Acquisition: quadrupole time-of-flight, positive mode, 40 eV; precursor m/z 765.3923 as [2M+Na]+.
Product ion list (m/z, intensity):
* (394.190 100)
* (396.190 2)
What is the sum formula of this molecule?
C21H26FN3O2
Which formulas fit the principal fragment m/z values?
394.190 C21H26FN3NaO2+
